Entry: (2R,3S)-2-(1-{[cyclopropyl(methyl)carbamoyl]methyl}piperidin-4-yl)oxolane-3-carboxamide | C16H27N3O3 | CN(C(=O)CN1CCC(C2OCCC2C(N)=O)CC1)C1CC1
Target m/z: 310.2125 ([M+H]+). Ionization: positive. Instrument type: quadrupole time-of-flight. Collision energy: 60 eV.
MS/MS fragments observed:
1) [79.0547,40] <C6H7+>
2) [91.0547,59] <C7H7+>
3) [94.0658,40] <C6H8N+>
4) [96.0815,50] <C6H10N+>
5) [108.0811,66] <C7H10N+>
6) [134.0973,45] <C9H12N+>
7) [148.1130,44] <C10H14N+>
8) [166.1235,100] <C10H16NO+>
Ion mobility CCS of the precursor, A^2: 178.7
